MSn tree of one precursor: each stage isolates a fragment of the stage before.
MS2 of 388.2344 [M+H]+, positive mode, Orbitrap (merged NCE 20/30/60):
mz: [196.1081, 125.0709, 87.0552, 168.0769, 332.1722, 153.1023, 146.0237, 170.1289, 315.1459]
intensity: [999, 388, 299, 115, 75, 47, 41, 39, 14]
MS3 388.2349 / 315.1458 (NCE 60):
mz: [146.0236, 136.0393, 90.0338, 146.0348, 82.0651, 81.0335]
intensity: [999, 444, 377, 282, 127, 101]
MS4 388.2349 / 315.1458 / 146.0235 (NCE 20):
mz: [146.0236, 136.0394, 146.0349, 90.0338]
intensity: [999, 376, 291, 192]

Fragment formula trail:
C20H30N5O3+, minus C4H11N gives C16H19N4O3+, minus C8H15N3O gives C8H4NO2+
Suggest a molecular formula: C20H29N5O3
Suggested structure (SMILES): CC(C)(C)NC(=O)c1cccc(NC(=O)N2CCC(N3CCNC3=O)CC2)c1
